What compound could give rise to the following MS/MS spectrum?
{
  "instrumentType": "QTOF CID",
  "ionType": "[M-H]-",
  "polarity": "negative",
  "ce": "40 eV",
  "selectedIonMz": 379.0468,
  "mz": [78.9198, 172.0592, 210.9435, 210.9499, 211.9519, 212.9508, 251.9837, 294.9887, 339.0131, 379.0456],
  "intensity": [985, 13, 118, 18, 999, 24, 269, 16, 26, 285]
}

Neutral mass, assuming [M-H]-: 379.0468 + 1.0073 = 380.0541 Da.
The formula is C17H18BrFN2O2 (+1.3 ppm, RDBE 9).
Consistent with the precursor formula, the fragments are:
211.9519 C8H4BrFN-, loss of C9H13NO2
210.9435 C8H3BrFN-, loss of C9H14NO2
78.9198 Br-, loss of C17H17FN2O2; bromide
Explained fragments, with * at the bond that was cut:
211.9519 *c1cc2c(F)cc(Br)cc2[nH]1
210.9435 *c1cc2c(F)cc(Br)cc2[nH]1
On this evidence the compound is 6-bromo-N-cyclopropyl-4-fluoro-N-[(oxolan-3-yl)methyl]-1H-indole-2-carboxamide (C17H18BrFN2O2), SMILES O=C(c1cc2c(F)cc(Br)cc2[nH]1)N(CC1CCOC1)C1CC1.
